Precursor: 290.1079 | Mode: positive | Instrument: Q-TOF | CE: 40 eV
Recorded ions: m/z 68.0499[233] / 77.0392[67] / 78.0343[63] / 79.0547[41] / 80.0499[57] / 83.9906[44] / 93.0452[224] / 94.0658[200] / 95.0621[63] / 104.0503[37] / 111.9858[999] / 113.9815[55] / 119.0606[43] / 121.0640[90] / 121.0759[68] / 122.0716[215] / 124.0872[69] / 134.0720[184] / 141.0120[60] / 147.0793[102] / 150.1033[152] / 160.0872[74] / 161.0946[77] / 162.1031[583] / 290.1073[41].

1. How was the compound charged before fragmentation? [M+H]+
2. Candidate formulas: C10H16FN5O2S (-0.9 ppm), C13H15N5OS (+3.1 ppm), C10H21F2NO2S2 (+8.5 ppm), C14H16N3O2P (+9.0 ppm); 33 CHNOPSFCl formulas within 10 ppm
3. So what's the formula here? C13H15N5OS
4. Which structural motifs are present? amide; thiazole
5. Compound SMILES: O=C(NCc1nnc(C2CC2)n1C1CC1)c1cscn1
